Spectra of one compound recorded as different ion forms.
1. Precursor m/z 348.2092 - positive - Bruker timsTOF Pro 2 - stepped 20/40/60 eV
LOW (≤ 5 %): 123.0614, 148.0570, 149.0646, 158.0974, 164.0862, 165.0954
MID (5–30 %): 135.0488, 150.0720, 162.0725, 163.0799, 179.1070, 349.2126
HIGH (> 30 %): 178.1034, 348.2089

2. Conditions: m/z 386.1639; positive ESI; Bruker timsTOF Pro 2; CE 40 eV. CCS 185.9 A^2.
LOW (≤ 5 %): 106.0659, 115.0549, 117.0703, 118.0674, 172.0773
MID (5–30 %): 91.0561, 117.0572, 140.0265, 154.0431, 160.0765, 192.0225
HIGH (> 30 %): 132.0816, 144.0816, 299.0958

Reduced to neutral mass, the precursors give 347.2019 from 348.2092 as [M+H]+, 347.2007 from 386.1639 as [M+K]+.
Which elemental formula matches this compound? C19H26FN3O2. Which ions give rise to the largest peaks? from the [M+H]+ precursor, 178.1034 C11H13FN+; 163.0799 C10H10FN+; 162.0725 C10H9FN+; 150.0720 C9H9FN+; 135.0488 C8H6FN+. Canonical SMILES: CC(=O)N1CCC(NC(=O)CN2CCCc3c(C)ccc(F)c32)CC1.
